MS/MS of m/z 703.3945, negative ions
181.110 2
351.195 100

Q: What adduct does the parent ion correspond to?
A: [2M-H]-
Q: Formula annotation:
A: C19H24N6O
Q: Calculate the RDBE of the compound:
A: 11
Q: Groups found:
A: tertiary amine, aniline nitrogen, nitrile, benzene ring, pyrrolidine, pyrimidine
Q: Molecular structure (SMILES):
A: CN(C)c1nc(CN(C)C2CCN(c3ccc(C#N)cc3)C2)cc(=O)[nH]1
Q: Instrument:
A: Bruker timsTOF Pro 2
Q: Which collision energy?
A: 20/40/60 eV combined
Q: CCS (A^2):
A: 256.2
